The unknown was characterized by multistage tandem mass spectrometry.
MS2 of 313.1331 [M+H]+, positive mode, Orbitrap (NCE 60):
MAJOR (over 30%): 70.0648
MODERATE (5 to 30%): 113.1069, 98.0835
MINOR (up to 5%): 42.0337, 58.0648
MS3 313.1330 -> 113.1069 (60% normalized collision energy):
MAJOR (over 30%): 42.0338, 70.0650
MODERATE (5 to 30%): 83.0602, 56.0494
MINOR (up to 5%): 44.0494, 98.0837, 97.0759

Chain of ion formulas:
C13H21N4O3S+ -(C7H8N2O3S)-> C6H13N2+
Q: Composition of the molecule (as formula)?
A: C13H20N4O3S
Q: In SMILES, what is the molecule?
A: CN1CCN(CC(=O)Nc2ccc(S(N)(=O)=O)cc2)CC1
